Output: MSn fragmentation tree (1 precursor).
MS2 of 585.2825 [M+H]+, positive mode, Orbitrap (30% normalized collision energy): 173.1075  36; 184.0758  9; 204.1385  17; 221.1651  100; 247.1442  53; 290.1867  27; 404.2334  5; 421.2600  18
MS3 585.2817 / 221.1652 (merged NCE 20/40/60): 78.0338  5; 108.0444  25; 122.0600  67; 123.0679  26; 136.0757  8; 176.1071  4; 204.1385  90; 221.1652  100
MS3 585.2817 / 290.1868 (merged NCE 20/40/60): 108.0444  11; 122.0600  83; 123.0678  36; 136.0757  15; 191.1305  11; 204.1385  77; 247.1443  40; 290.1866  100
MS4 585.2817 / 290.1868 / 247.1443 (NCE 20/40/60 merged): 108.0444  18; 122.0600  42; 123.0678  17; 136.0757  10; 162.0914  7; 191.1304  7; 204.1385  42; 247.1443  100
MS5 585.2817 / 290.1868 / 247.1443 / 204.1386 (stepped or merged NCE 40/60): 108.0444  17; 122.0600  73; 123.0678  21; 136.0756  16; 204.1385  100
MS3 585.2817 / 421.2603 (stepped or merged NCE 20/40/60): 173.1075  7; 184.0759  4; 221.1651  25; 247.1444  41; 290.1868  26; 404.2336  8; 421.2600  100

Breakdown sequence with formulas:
C32H37N6O5+, minus C19H16N4O4 gives C13H21N2O+
C32H37N6O5+, minus C16H13N3O3 gives C16H24N3O2+, minus C2H5N gives C14H19N2O2+, minus CHNO gives C13H18NO+
C32H37N6O5+, minus C7H4N2O3 gives C25H33N4O2+
Molecular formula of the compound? C32H36N6O5
Proposed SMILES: c1(NC(=O)NC(C)(Cc2c[nH]c3ccccc23)C(=O)NCC2(c3ccc(OC)cn3)CCCCC2)ccc([N+](=O)[O-])cc1
